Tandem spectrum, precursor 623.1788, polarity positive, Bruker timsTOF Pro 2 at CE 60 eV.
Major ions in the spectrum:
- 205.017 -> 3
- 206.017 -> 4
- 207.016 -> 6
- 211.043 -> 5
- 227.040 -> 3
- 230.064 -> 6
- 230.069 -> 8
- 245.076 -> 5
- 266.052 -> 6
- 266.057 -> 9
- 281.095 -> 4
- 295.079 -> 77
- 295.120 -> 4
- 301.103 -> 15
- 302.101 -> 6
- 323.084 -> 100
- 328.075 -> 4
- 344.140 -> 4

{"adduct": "[2M+Na]+", "formula": "C11H11F3N6O"}
